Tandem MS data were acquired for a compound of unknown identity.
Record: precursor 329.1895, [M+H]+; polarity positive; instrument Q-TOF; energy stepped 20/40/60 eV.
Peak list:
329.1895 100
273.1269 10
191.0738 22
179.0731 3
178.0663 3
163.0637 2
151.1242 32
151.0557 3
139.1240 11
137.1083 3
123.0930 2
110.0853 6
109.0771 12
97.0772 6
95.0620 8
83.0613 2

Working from [M+H]+: M = 329.1895 - 1.0073 = 328.1822 Da.
The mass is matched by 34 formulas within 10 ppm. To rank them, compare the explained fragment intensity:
C17H21FN6 +3.2 ppm, 98%
C16H28N2O3S +0.5 ppm, 95%
C12H24N8OS +8.7 ppm, 95%
C16H25FN2O4 +7.3 ppm, 80%
Result: C17H21FN6 explains the most MS/MS signal at +3.2 ppm, RDBE 10.
Can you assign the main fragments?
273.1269 C13H14FN6+, loss of butene (C4H8)
191.0738 C9H8FN4+, loss of C8H14N2
151.1242 C9H15N2+, loss of C8H7FN4
139.1240 C8H15N2+, loss of C9H7FN4
95.0620 C5H7N2+, loss of C12H15FN4
Fragment-to-structure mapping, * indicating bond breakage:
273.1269 *c1nn(C)cc1CNc1ccc(F)c(-c2nc[nH]n2)c1
191.0738 *CNc1ccc(F)c(-c2nc[nH]n2)c1
151.1242 *Cc1cn(C)nc1C(C)(C)C
139.1240 *c1cn(C)nc1C(C)(C)C
Confirmed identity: N-[(3-tert-butyl-1-methyl-1H-pyrazol-4-yl)methyl]-4-fluoro-3-(1H-1,2,4-triazol-3-yl)aniline, C17H21FN6, Cn1cc(CNc2ccc(F)c(-c3nc[nH]n3)c2)c(C(C)(C)C)n1
